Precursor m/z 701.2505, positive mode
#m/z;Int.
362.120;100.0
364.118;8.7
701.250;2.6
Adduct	[2M+Na]+
Formula	C17H22FNO3S
Precursor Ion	C34H44F2N2NaO6S2+
Instrument	Bruker timsTOF Pro 2
Collision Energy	20/40/60 eV combined
Ccs	267.1
